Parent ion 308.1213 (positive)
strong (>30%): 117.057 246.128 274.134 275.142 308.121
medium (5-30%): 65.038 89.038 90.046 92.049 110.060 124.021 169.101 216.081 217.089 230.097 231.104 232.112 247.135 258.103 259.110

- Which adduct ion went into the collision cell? [M+H]+
- Formula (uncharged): C18H17N3S
- Structure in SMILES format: CCc1ccc(-c2ccc(SCc3ccccn3)nn2)cc1
- Exam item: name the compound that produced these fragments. 3-(4-ethylphenyl)-6-(pyridin-2-ylmethylsulfanyl)pyridazine
- Instrument: Orbitrap ID-X, MSn scans merged into one pseudo-MS2
- CE: merged NCE 20/40/45/60
